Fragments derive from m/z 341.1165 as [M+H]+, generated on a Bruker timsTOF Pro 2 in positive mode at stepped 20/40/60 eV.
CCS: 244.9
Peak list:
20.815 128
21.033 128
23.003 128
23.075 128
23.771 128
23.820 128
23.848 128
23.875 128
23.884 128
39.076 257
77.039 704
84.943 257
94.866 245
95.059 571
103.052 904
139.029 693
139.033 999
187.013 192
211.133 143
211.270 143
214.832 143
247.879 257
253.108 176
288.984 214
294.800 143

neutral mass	340.1091
precursor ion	C18H18ClN4O+
fragments	211.133 C15H17N+; 103.052 C8H7+; 77.039 C6H5+
diagnostic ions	77.039 = phenyl
formula	C18H17ClN4O
rdbe	12
groups	amide, benzene ring, aryl chloride
smiles	C(=O)(c1cccc(-n2cncn2)c1)N(C)CCc1ccc(Cl)cc1
